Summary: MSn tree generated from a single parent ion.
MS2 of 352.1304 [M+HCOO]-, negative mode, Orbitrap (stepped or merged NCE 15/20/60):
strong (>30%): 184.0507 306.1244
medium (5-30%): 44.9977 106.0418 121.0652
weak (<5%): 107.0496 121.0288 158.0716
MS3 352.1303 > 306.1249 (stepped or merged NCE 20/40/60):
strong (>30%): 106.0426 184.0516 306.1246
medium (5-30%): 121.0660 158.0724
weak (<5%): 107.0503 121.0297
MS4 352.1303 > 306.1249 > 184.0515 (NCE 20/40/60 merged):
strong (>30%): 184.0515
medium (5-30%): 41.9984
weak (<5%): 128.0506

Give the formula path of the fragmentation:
C19H18N3O4- -(CH2O2)-> C18H16N3O2- -(C8H10O)-> C10H6N3O-
- Top-ranked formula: C18H17N3O2
- SMILES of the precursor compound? COc1cccc(CC(=O)Nc2ccc(-c3ccn[nH]3)cc2)c1
